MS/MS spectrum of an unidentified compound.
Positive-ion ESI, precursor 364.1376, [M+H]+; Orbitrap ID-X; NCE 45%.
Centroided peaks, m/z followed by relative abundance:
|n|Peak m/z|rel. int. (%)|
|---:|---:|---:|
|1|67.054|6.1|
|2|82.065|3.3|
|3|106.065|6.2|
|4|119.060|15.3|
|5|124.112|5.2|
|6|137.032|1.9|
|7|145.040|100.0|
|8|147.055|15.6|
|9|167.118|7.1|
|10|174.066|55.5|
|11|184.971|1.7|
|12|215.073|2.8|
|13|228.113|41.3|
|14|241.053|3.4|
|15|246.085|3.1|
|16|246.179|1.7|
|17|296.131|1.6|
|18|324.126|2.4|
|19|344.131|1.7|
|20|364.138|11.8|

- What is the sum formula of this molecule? C17H16F3N5O
- What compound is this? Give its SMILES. O=C(c1cnc2ccccn12)N1CCC(n2ccc(C(F)(F)F)n2)CC1
